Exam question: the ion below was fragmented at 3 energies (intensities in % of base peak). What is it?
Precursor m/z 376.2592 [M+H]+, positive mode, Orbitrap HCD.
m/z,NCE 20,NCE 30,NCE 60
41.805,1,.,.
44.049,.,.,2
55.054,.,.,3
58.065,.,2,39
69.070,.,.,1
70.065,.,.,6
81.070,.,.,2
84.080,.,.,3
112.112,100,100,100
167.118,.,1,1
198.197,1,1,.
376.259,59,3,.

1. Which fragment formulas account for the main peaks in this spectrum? 112.112 C7H14N+; 58.065 C3H8N+
2. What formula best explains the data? C21H33N3O3
3. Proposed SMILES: COc1ccc(OC)c(CC(=O)N2CCN(CC3CCCCN3C)CC2)c1
